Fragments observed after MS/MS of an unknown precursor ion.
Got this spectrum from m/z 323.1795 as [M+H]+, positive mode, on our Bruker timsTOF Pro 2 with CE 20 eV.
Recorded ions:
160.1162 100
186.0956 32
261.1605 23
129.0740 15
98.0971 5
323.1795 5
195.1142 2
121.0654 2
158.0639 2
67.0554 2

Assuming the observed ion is [M+H]+, M is 323.1795 - 1.0073 = 322.1722 Da.
The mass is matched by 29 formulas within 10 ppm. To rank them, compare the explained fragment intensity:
C17H26N2O2S +2.2 ppm, 99%
C10H23FN8OS +7.0 ppm, 87%
C14H30N2O2S2 -8.2 ppm, 84%
Scoring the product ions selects C17H26N2O2S (mass error +2.2 ppm, RDBE 6).
Fragment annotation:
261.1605 C15H21N2O2+, loss of C2H6S
186.0956 C9H16NOS+, loss of C8H11NO
160.1162 C8H18NS+, loss of C9H9NO2
129.0740 C7H13S+, loss of C10H14N2O2
98.0971 C6H12N+, loss of C11H15NO2S
Portions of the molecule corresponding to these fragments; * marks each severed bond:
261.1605 *C1CCC(N(C)C(=O)NCCc2ccc(O)cc2)C1
186.0956 *C(=O)N(C)C1CCC(SCC)C1
160.1162 *N(C)C1CCC(SCC)C1
129.0740 *C1CCC(SCC)C1
What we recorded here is 3-[3-(ethylsulfanyl)cyclopentyl]-1-[2-(4-hydroxyphenyl)ethyl]-3-methylurea, with formula C17H26N2O2S and SMILES CCSC1CCC(N(C)C(=O)NCCc2ccc(O)cc2)C1.
